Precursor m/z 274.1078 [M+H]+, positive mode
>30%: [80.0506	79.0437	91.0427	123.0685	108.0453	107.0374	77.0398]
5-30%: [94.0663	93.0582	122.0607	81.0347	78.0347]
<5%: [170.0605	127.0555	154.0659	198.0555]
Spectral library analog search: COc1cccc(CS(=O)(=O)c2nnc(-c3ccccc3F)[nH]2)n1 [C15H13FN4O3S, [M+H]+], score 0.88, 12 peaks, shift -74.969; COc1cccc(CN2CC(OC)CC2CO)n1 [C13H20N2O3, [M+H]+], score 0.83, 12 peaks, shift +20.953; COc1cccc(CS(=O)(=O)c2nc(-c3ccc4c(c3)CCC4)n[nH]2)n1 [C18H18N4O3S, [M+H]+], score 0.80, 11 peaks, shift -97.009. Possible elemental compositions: C15H15NO4 (+1.5 ppm), C12H16FNO5 (-2.7 ppm), C8H12F5N5 (-2.8 ppm), C16H16FNS (+6.5 ppm), C8H12FN7O3 (+7.2 ppm); 23 CHNOPSFCl formulas within 10 ppm. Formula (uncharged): C15H15NO4. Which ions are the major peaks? 123.0685 C7H9NO+, 108.0453 C6H6NO+, 107.0374 C6H5NO+, 94.0663 C6H8N+, 91.0427 C6H5N+, 80.0506 C5H6N+, 79.0437 C5H5N+, 77.0398 C6H5+. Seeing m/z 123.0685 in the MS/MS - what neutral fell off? C8H7O3. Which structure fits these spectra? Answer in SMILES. C(=O)(OC)c1ccc(OCc2cccc(OC)n2)cc1. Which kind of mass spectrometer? Bruker timsTOF Pro 2. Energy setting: 60 eV. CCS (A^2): 167.6.
